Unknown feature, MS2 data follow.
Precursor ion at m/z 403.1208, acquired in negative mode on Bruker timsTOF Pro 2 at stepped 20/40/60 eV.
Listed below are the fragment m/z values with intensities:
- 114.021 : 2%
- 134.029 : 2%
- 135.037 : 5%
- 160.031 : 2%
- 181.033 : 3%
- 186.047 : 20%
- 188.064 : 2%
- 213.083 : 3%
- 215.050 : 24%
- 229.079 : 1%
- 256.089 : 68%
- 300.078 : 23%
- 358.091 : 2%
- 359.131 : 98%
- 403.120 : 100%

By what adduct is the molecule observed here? [M-H]-. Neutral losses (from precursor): CO2 (carbon dioxide) to 359.131. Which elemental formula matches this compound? C22H17FN4O3. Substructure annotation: carboxylic acid, benzene ring, pyrimidine, aryl fluoride. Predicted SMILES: O=C(O)C1CCC(c2nc3cc(F)ccc3c3nc(=O)c(-c4ccccc4)nn23)C1.
